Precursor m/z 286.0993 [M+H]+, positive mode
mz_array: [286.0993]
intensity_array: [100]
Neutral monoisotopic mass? 285.0920. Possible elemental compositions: C17H16ClNO (-0.1 ppm), C16H16NO2P (+0.6 ppm), C12H13F2N3O3 (-1.7 ppm), C9H20ClN3O3S (+2.2 ppm), C8H20N3O4PS (+2.8 ppm); 15 CHNOPSFCl formulas within 5 ppm. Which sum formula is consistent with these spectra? C17H16ClNO. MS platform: Orbitrap ID-X. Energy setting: 15% (normalized).
